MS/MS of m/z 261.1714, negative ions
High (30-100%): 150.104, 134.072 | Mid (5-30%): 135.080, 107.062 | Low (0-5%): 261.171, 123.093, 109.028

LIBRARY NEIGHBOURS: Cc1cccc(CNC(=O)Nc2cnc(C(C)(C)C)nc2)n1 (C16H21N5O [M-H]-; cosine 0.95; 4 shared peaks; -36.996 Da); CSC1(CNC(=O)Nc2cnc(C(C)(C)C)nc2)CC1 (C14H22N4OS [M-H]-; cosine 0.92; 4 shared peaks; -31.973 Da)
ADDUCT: [M-H]-
FORMULA: C14H22N4O
FRAGMENTS: 150.104 C8H12N3-; 135.080 C7H9N3-; 134.072 C7H8N3-; 107.062 C6H7N2-
SMILES: CC1CC(NC(=O)Nc2cnc(C(C)(C)C)nc2)C1
NAME: 1-(2-tert-butylpyrimidin-5-yl)-3-(3-methylcyclobutyl)urea
INSTRUMENT: Orbitrap ID-X, MSn scans merged into one pseudo-MS2
COLLISION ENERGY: merged NCE 20/30/40/60
